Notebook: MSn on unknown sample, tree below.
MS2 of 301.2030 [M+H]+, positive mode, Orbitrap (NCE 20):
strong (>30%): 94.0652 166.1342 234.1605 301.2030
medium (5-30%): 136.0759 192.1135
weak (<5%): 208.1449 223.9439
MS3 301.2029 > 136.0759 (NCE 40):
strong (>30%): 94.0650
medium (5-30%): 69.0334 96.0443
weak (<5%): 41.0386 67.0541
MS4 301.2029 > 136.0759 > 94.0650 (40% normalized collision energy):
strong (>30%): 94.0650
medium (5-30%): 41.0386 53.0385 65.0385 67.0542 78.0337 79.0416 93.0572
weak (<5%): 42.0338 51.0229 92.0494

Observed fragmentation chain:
C17H25N4O+ -(C9H15N3)-> C8H10NO+ -(C2H2O)-> C6H8N+
Q: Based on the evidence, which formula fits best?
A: C17H24N4O
Q: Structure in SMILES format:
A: CC(CC(=O)N1CCC(c2ccnn2C)CC1)n1cccc1
